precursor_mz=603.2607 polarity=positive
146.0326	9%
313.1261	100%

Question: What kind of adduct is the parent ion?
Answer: [2M+Na]+
Question: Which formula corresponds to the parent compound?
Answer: C12H17F3N4O
Question: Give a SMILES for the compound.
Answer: Cn1ccc(NC(=O)N2CCC(C(F)(F)F)C2(C)C)n1
Question: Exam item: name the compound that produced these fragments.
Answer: 2,2-dimethyl-N-(1-methyl-1H-pyrazol-3-yl)-3-(trifluoromethyl)pyrrolidine-1-carboxamide
Question: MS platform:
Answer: Bruker timsTOF Pro 2
Question: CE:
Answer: 40 eV
Question: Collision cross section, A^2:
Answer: 236.1
